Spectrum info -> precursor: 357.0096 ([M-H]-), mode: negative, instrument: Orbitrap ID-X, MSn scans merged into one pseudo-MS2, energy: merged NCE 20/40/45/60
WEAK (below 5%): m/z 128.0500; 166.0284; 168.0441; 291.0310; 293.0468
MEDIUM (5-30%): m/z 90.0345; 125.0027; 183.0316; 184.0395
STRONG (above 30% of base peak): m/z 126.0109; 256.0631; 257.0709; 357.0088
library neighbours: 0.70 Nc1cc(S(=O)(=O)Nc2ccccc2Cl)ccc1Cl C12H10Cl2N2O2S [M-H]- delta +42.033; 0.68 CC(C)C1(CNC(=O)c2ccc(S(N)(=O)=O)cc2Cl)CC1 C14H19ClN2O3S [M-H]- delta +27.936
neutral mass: 358.0179
candidate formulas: C8H17Cl2FN2O6S (+0.1 ppm), C12H11ClF4N2O2S (+0.8 ppm), C16H11N2O4PS (-2.3 ppm), C17H11ClN2O3S (-2.8 ppm), C10H11FO13 (-4.2 ppm); 82 CHNOPSFCl formulas within 5 ppm
formula: C17H11ClN2O3S
groups: lactam, aniline nitrogen, sulfonamide, benzene ring, aryl chloride
smiles: O=C1Nc2cccc3cc(S(=O)(=O)Nc4ccccc4Cl)cc1c23
name: N-(2-chlorophenyl)-2-oxo-1,2-dihydrobenzo[cd]indole-4-sulfonamide
